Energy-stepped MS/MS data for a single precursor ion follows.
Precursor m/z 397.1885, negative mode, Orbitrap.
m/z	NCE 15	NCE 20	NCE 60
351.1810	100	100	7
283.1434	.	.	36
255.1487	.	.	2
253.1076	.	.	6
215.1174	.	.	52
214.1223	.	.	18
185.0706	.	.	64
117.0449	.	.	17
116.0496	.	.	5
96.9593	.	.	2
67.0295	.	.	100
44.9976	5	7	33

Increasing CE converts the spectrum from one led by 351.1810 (C20H23N4O2-) to one led by 67.0295 (C3H3N2-).
Question: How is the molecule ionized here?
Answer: [M+HCOO]-
Question: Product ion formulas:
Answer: 351.1810 C20H23N4O2-, 283.1434 C17H19N2O2-, 185.0706 C11H9N2O-, 67.0295 C3H3N2-
Question: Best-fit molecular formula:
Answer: C20H24N4O2
Question: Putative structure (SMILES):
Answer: CC(C)(C)CC(=O)Nc1ccc(-c2nc(Cn3cccn3)c(C)o2)cc1
Question: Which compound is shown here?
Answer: 3,3-DIMETHYL-N-(4-{5-METHYL-4-[(1H-PYRAZOL-1-YL)METHYL]-1,3-OXAZOL-2-YL}PHENYL)BUTANAMIDE
